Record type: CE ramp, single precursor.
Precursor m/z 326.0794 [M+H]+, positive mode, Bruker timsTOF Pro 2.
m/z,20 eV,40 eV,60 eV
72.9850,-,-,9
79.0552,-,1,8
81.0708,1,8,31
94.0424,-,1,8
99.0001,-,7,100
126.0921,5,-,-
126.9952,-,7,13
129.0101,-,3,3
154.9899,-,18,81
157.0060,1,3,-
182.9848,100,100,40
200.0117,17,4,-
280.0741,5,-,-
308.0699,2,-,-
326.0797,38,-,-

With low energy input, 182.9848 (C8H4ClO3+) is the prominent product ion; with high energy input, 99.0001 (C5H4Cl+) is.
1. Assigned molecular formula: C15H16ClNO5
2. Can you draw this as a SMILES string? O=C(NC1CCC(C(=O)O)CC1)c1cc(Cl)c2c(c1)OCO2
3. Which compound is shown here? 4-(7-chloro-1,3-dioxaindane-5-amido)cyclohexane-1-carboxylic acid
